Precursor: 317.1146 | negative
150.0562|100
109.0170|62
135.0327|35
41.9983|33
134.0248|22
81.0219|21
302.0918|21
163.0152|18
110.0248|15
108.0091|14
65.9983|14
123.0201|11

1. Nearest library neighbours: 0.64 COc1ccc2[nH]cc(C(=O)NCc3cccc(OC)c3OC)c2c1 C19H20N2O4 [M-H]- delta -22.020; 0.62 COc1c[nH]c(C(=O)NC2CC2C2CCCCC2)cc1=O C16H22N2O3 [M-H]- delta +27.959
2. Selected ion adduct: [M-H]-
3. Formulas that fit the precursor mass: C15H24FO2PS (0.0 ppm), C16H18N2O5 (+1.0 ppm), C12H25F2O3PS (-3.6 ppm); 29 CHNOPSFCl formulas within 5 ppm
4. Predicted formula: C16H18N2O5
5. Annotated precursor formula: C16H17N2O5-
6. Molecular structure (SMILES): c1cc(OC)c(OC)cc1CNC(=O)c1cc(=O)c(OC)c[nH]1
7. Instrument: Orbitrap ID-X
8. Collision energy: NCE 60
